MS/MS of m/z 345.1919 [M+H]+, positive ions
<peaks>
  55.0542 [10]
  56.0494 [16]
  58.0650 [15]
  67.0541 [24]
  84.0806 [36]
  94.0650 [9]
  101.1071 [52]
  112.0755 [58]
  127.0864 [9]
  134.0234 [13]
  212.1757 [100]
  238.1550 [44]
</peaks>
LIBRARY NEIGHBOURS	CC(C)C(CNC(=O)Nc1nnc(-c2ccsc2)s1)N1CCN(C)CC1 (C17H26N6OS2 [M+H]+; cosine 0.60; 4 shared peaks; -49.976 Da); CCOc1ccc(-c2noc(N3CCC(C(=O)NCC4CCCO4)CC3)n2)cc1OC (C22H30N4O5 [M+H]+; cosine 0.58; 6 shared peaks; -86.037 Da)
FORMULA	C18H24N4O3
DIAGNOSTIC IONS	84.0806 = tetrahydropyridinium (piperidine type)
GROUPS	amide, tertiary amine, piperidine, piperazine, furan
SMILES	c12cc(C(=O)N3CCC(C(=O)N4CCN(C)CC4)CC3)[nH]c1cco2
INSTRUMENT	Orbitrap ID-X, MSn scans merged into one pseudo-MS2
COLLISION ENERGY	NCE 20/30/40/60 merged
